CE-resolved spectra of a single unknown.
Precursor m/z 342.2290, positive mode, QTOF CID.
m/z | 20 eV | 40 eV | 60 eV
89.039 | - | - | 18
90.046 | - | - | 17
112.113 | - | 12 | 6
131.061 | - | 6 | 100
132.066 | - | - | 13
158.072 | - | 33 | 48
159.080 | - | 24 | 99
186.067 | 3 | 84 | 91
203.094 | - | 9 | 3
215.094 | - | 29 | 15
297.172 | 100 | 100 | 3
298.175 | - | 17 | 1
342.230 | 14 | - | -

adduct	[M+H]+
fragments	297.172 C17H21N4O+, 215.094 C11H11N4O+, 186.067 C10H8N3O+, 159.080 C11H11O+, 158.072 C9H8N3+, 112.113 C7H14N+, 90.046 C7H6+, 89.039 C7H5+
formula	C19H27N5O
smiles	CCC1(N(C)C)CCN(C(=O)Cc2ccc(-n3cnnc3)cc2)CC1
name	1-[4-(dimethylamino)-4-ethylpiperidin-1-yl]-2-[4-(4H-1,2,4-triazol-4-yl)phenyl]ethan-1-one
